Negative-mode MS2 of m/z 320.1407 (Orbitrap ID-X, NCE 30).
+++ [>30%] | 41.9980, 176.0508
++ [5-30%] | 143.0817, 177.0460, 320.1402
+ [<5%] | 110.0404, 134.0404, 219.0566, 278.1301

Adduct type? [M-H]-
How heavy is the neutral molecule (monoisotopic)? 321.1489
Candidate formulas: C11H20F5N3O2 (+1.3 ppm), C13H25Cl2N5 (-2.3 ppm), C16H20FN3O3 (-2.8 ppm), C14H20ClN7 (+3.4 ppm), C14H19F4N3O (+4.8 ppm); 19 CHNOPSFCl formulas within 5 ppm
Deduce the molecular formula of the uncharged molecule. C16H20FN3O3
Contained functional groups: lactam; alcohol; urea; benzene ring; piperidine; aryl fluoride
Translate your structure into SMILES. O=C(NC1CC(=O)N(c2cccc(F)c2)C1)N1CCC(O)CC1
